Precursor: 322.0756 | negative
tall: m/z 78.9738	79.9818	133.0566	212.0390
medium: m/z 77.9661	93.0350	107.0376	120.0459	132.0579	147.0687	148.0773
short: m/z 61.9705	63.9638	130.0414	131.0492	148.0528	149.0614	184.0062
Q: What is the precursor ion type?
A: [M-H]-
Q: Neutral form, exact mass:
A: 323.0827
Q: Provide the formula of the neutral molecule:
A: C15H17NO5S
Q: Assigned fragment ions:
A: 212.0390 C9H10NO3S-, 132.0579 C9H8O-, 79.9818 H2NO2S-, 78.9738 HNO2S-, 77.9661 NO2S-
Q: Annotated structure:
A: CC1Cc2cc(S(=O)(=O)NC3C=CC(C(=O)O)C3)ccc2O1
Q: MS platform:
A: Bruker timsTOF Pro 2
Q: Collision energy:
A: 60 eV
Q: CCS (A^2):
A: 170.7
